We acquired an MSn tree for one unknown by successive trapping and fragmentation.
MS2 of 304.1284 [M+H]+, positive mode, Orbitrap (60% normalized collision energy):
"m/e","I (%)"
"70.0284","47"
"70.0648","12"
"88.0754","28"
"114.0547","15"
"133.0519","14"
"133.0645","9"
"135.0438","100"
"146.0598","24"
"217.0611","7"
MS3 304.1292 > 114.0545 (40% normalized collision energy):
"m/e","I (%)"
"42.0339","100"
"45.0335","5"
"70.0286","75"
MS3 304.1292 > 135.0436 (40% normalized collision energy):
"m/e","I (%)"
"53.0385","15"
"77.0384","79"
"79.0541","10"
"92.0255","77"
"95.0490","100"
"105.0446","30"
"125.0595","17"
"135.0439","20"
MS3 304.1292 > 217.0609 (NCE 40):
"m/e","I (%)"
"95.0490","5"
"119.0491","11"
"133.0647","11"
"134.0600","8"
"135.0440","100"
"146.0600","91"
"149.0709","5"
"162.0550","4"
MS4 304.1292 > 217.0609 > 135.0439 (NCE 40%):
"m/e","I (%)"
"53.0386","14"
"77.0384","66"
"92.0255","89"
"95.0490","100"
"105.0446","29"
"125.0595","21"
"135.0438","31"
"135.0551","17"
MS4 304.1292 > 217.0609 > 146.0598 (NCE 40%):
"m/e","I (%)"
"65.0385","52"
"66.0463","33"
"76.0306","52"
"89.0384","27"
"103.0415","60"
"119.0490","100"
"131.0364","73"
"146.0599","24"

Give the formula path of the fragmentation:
C15H18N3O4+ -(C10H10N2O2)-> C5H8NO2+
C15H18N3O4+ -(C4H9NO)-> C11H9N2O3+
Formula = C15H17N3O4
Smiles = COc1ccc(-c2nnc(CC(=O)N3CCOCC3)o2)cc1
Name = 2-[5-(4-METHOXYPHENYL)-1,3,4-OXADIAZOL-2-YL]-1-(MORPHOLIN-4-YL)ETHAN-1-ONE
